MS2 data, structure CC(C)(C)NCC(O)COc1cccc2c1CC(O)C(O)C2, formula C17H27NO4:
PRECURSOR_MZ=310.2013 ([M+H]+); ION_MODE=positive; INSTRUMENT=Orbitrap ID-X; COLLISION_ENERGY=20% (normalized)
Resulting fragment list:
[74.060, 5] (C3H8NO+)
[201.091, 10] (C13H13O2+)
[218.117, 2] (C13H16NO2+)
[236.128, 20] (C13H18NO3+)
[254.138, 100] (C13H20NO4+)
[310.201, 99] (C17H28NO4+)
